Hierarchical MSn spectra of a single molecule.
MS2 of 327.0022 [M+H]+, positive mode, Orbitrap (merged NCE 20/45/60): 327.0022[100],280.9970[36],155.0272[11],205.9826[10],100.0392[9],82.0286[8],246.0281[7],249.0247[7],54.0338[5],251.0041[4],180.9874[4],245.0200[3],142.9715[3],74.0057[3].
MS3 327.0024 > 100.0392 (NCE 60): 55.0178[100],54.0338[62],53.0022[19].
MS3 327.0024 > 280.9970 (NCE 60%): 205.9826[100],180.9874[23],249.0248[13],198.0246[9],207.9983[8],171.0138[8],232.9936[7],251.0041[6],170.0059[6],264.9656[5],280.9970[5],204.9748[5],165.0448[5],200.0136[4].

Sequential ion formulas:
C13H12ClN2O2S2+ -(CH2O2)-> C12H10ClN2S2+
formula: C13H11ClN2O2S2
smiles: c1cc(Sc2nc(SC)ncc2CC(=O)O)ccc1Cl
